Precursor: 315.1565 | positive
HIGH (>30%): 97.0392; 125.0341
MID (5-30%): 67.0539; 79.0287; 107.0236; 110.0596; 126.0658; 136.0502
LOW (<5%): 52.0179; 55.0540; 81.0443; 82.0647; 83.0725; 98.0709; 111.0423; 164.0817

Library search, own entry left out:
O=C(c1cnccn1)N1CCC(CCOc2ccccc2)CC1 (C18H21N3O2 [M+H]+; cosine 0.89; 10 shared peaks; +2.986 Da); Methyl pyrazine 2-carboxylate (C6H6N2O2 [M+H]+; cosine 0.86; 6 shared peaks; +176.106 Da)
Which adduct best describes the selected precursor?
[M+H]+
Molecular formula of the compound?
C15H18N6O2
What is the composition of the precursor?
C15H19N6O2+
Which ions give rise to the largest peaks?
136.0502 C6H6N3O+; 126.0658 C5H8N3O+; 110.0596 C6H8NO+; 107.0236 C5H3N2O+; 97.0392 C4H5N2O+; 79.0287 C4H3N2+; 67.0539 C5H7+; 52.0179 C3H2N+
Annotated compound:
3-METHOXY-N-[1-(PYRAZINE-2-CARBONYL)PIPERIDIN-4-YL]PYRAZIN-2-AMINE
Structure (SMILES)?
COc1nccnc1NC1CCN(C(=O)c2cnccn2)CC1
Instrument:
Orbitrap ID-X
CE:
NCE 60%
